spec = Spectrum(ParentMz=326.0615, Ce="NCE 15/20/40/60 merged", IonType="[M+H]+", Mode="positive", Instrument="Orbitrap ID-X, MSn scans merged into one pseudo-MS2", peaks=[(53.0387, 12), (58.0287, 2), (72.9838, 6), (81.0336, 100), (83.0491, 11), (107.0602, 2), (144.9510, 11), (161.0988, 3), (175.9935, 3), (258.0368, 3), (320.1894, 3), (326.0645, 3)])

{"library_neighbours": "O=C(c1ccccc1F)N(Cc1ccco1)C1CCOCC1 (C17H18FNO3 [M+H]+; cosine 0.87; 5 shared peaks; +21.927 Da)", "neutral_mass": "325.0539", "formula": "C15H16ClNO3S", "fragments": "83.0491 C5H7O+, 81.0336 C5H5O+, 53.0387 C4H5+", "smiles": "N(Cc1ccco1)(C(=O)c1ccc(Cl)s1)C1CCOCC1"}
